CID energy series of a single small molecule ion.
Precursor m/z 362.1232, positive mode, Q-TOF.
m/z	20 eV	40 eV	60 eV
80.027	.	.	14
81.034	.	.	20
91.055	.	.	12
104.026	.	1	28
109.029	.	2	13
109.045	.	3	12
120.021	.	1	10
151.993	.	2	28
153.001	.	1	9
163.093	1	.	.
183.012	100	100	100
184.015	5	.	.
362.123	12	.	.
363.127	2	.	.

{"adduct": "[M+H]+", "fragments": "183.012 C8H7O3S+, 109.045 C7H6F+, 104.026 C7H4O+", "formula": "C19H20FNO3S", "smiles": "CS(=O)(=O)c1ccccc1C(=O)NC1CCC(c2cccc(F)c2)C1", "name": "N-[3-(3-fluorophenyl)cyclopentyl]-2-methanesulfonylbenzamide"}
